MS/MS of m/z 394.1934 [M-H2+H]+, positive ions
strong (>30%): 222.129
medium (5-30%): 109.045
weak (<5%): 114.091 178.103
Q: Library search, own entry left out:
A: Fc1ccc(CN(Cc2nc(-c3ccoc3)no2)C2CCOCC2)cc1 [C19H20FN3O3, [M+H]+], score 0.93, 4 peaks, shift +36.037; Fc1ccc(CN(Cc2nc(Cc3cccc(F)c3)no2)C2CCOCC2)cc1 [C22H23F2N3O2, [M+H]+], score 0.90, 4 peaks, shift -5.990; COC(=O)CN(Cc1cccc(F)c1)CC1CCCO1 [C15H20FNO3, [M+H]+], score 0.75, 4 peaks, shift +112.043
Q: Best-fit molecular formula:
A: C23H26FN3O2
Q: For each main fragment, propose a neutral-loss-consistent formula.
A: 222.129 C13H17FNO+; 109.045 C7H6F+
Q: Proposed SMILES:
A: C(c1ccc(F)cc1)N(Cc1nc(Cc2ccccc2C)no1)C1CCOCC1
Q: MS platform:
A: Bruker timsTOF Pro 2
Q: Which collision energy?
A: 20 eV
Q: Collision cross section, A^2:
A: 196.8
